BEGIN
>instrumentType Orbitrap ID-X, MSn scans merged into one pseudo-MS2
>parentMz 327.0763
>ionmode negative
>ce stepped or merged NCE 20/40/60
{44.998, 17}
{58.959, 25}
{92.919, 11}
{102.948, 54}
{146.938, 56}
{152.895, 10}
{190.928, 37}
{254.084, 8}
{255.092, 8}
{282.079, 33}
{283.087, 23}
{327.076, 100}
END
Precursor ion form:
[M-H]-
Calculate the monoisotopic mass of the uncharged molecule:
328.0848
What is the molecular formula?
C20H12N2O3
What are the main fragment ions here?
283.087 C19H11N2O-, 282.079 C19H10N2O-, 255.092 C18H11N2-, 254.084 C18H10N2-
Proposed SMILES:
O=C1NC(=O)c2c1c(-c1ccccc1)cc1[nH]c3ccc(O)cc3c21
